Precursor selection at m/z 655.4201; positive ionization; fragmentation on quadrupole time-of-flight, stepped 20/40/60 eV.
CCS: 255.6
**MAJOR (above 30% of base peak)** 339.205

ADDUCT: [2M+Na]+
FORMULA: C19H28N2O2
FRAGMENTS: 339.205 C19H28N2NaO2+
